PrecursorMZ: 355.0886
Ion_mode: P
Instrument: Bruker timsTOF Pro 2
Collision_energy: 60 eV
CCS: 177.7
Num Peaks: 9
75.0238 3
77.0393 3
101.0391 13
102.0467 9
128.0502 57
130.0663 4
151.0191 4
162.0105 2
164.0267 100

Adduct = [M+H]+
Neutral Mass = 354.0805
Candidate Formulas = C16H19ClN2O3S (+2.4 ppm), C12H18O12 (+4.2 ppm), C13H15ClN6O4 (-8.5 ppm), C11H21F3O5S2 (+8.7 ppm), C27H11F (-8.9 ppm); 128 CHNOPSFCl formulas within 10 ppm
Formula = C16H19ClN2O3S
Fragments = 164.0267 C9H7ClN+; 130.0663 C9H8N+; 128.0502 C9H6N+; 101.0391 C8H5+
Smiles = CS(=O)(=O)CC1CCN(C(=O)Cn2ccc3ccc(Cl)cc32)C1
